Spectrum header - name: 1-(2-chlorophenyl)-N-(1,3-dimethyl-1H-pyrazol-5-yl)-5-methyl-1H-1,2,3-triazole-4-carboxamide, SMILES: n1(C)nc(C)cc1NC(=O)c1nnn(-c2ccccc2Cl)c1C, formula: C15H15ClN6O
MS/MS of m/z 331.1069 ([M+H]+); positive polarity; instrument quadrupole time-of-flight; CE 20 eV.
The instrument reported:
major (over 30%) at m/z 303.1016.
moderate (5 to 30%) at m/z 112.0877 [C5H10N3+] 138.0671 152.0268 192.0228 267.1250 268.1322 275.1067 331.1079 [C15H16ClN6O+].
minor (up to 5%) at m/z 110.0721 [C5H8N3+] 111.0799 164.0270 179.0380 260.0828.
CCS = 181.4
